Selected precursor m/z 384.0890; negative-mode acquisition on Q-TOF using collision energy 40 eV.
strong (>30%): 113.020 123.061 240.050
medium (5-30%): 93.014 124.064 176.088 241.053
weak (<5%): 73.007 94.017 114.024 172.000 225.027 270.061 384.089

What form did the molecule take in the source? [M-H]-. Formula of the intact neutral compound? C18H18F3NO3S. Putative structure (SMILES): c1(S(=O)(=O)NC2(c3ccc(F)cc3F)CCOCC2)cc(F)ccc1C. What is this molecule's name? N-[4-(2,4-difluorophenyl)oxan-4-yl]-5-fluoro-2-methylbenzene-1-sulfonamide.
